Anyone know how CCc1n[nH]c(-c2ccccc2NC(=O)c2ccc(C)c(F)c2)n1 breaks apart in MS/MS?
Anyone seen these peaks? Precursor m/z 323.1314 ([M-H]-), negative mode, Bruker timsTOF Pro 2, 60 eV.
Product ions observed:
# m/z  Relative
89.039  47
115.030  30
142.041  28
156.033  100
169.041  19
250.078  74
276.081  19
